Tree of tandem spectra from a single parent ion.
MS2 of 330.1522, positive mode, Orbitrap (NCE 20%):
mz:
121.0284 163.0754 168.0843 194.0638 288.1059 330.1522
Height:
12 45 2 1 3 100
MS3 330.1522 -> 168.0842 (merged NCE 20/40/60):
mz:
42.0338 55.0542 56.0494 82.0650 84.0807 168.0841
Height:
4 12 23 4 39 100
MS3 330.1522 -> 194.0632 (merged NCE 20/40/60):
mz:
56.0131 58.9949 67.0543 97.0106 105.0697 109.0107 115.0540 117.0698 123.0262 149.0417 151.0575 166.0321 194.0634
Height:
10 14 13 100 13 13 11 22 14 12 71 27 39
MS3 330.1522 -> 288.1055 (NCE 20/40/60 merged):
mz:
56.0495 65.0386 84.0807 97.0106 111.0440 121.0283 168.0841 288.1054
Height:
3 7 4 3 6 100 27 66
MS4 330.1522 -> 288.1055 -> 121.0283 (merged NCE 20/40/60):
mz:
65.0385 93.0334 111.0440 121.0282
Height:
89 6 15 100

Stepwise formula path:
C19H24NO2S+ -(C10H10O2)-> C9H14NS+
C19H24NO2S+ -(C9H12O)-> C10H12NOS+
C19H24NO2S+ -(C3H6)-> C16H18NO2S+ -(C9H13NS)-> C7H5O2+
ADDUCT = [M+H]+
FORMULA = C19H23NO2S
SMILES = CC(C)Oc1ccc(C(=O)N2CCC(c3ccsc3)CC2)cc1
